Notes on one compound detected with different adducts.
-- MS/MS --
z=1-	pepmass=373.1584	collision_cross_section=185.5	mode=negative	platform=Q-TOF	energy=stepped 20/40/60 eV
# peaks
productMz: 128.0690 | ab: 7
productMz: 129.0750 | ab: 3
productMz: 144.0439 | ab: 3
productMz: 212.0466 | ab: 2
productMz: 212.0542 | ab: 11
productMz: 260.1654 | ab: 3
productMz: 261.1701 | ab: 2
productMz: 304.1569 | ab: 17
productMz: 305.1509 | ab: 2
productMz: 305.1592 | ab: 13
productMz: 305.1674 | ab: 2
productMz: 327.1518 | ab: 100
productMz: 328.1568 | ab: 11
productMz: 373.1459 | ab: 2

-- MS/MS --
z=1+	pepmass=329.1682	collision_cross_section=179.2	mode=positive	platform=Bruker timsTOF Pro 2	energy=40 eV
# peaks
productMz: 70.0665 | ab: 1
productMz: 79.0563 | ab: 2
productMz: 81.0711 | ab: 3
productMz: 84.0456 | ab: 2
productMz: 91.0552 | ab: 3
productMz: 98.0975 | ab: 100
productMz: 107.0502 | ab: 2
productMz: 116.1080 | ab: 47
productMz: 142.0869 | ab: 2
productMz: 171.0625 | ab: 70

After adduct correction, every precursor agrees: 328.1602 from 373.1584 as [M+HCOO]-; 328.1609 from 329.1682 as [M+H]+.
Q: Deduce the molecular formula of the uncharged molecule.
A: C16H22F2N2O3
Q: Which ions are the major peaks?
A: from the [M+H]+ precursor, 171.0625 C9H9F2O+; 116.1080 C6H14NO+; 98.0975 C6H12N+
Q: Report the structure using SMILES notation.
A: CC1CN(C(=O)NCc2cccc(OCC(F)F)c2)CC(C)O1
Q: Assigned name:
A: N-{[3-(2,2-difluoroethoxy)phenyl]methyl}-2,6-dimethylmorpholine-4-carboxamide
